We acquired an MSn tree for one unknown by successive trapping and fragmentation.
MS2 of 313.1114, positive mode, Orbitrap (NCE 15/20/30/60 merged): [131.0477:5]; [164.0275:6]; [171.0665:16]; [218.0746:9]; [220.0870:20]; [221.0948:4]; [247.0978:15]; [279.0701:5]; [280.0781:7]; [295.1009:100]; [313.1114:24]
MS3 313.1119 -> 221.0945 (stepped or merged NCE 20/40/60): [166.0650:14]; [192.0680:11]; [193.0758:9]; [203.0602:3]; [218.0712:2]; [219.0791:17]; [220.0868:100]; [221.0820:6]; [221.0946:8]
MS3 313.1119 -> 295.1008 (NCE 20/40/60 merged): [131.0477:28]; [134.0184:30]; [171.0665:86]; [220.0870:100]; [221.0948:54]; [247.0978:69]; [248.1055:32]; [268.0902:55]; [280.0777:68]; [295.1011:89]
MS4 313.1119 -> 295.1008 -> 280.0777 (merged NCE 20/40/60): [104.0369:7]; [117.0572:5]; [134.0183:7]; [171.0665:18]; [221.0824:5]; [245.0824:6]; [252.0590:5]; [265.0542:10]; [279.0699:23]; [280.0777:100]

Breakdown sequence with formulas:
C16H17N4OS+ -(H2O)-> C16H15N4S+ -(CH3)-> C15H12N4S+
Adduct: [M+H]+
Formula: C16H16N4OS
Smiles: CSc1ccc(C(O)CNc2ncnc3ncccc23)cc1
